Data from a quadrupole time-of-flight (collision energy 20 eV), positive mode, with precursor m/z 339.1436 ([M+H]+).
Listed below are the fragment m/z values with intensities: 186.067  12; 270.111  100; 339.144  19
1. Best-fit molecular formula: C16H17F3N4O
2. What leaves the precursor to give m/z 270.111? C2H3N3
3. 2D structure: O=C(c1ccccc1Cn1cncn1)N1CCC(C(F)(F)F)CC1
